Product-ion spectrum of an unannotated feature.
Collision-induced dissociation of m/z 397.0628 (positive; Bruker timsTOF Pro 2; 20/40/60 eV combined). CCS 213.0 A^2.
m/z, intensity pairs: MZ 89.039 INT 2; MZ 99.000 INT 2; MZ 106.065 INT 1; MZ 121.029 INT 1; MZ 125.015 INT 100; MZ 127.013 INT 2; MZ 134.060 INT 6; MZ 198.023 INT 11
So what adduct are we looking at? [M+H]+
MolecularFormula: C17H17ClN2O5S
Report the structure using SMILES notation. c1cc(Cl)ccc1CN(CC(=O)O)C(=O)c1ccc(S(=O)(=O)NC)cc1
Name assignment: 2-{N-[(4-chlorophenyl)methyl]-1-[4-(methylsulfamoyl)phenyl]formamido}acetic acid
